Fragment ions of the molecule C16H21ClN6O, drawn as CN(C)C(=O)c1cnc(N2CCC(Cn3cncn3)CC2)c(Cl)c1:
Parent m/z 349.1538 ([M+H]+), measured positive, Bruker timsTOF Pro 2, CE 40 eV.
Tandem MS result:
dominant (30-100%): 212.0589 [C9H11ClN3O+] 280.1209 [C14H19ClN3O+] 304.0965 [C14H15ClN5O+] | intermediate (5-30%): 96.0811 [C6H10N+] 167.0008 [C7H4ClN2O+] 226.0738 [C10H13ClN3O+] 235.0637 [C12H12ClN2O+] 252.0896 [C12H15ClN3O+] | minor (0-5%): 81.0698 [C6H9+] 150.1027 [C8H12N3+] 169.0156 [C7H6ClN2O+] 183.0327 [C8H8ClN2O+] 200.0588 [C8H11ClN3O+] 207.0685 [C11H12ClN2+]
